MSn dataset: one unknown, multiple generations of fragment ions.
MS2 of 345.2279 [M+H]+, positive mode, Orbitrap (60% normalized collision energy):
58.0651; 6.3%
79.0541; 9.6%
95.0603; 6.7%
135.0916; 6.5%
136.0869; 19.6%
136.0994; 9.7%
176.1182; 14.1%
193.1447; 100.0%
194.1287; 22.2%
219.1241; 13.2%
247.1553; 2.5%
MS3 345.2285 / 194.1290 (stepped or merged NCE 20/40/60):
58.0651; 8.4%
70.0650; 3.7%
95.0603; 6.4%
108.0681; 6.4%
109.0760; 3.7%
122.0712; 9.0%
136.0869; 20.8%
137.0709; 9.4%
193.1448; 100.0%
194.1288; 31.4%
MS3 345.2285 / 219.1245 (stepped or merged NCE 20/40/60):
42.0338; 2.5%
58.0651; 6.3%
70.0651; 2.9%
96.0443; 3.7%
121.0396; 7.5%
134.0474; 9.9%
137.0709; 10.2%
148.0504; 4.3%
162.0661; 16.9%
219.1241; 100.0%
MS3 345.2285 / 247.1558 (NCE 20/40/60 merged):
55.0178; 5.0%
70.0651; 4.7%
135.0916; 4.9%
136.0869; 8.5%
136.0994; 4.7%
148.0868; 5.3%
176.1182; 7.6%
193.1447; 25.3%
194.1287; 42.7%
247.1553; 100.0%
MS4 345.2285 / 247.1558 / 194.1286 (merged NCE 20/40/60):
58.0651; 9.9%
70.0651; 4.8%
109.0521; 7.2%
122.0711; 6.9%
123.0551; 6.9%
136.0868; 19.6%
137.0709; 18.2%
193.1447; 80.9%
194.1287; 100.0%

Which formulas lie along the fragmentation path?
C19H29N4O2+, minus C8H14O gives C11H15N4O+
C19H29N4O2+, minus C6H10O gives C13H19N4O+, minus C3H3N gives C10H16N3O+
Formula: C19H28N4O2
Smiles: n1ccc(N2CCN(C)CC2)cc1NC(=O)C1CC1C1CCOCC1
